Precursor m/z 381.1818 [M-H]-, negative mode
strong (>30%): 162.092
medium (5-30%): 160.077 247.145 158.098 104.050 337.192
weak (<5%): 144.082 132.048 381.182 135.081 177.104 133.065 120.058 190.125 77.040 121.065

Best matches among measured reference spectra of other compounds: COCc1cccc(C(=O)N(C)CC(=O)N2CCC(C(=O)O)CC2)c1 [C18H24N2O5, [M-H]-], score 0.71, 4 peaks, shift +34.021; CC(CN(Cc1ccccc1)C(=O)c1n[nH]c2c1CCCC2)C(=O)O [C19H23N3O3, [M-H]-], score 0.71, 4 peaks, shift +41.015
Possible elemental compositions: C22H26N2O4 (-0.5 ppm), C17H27ClN6O2 (+1.8 ppm), C23H27FN2S (+3.1 ppm), C23H22N6 (-4.0 ppm), C18H30N4OS2 (+7.8 ppm); 71 CHNOPSFCl formulas within 10 ppm
Formula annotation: C22H26N2O4
Fragment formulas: 247.145 C14H19N2O2-, 162.092 C10H12NO-, 160.077 C10H10NO-
Which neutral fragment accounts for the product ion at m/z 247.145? C8H6O2
Canonical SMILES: COc1ccc2c(c1)CCCN(C(C)C(=O)NCc1ccc(C(=O)O)cc1)C2
Which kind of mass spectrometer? Bruker timsTOF Pro 2
CE: 40 eV
Collision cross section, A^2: 192.3
